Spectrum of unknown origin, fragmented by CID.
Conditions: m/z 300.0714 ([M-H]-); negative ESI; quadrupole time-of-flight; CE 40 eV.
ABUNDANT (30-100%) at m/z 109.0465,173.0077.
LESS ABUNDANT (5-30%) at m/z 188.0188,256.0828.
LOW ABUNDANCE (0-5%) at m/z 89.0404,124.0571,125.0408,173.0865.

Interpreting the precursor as [M-H]- gives M = 300.0714 + 1.0073, i.e. 301.0787 Da.
Of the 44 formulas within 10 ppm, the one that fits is C13H16FNO4S (+0.9 ppm, RDBE 6).
Can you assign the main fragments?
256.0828 C12H15FNO2S-, loss of carbon dioxide (CO2)
188.0188 C7H7FNO2S-, loss of C6H8O2
173.0077 C7H6FO2S-, loss of C6H9NO2
109.0465 C7H6F-, loss of C6H9NO4S
The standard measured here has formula C13H16FNO4S and structure Cc1cc(F)cc(S(=O)(=O)N2CC(C)C(C(=O)O)C2)c1.
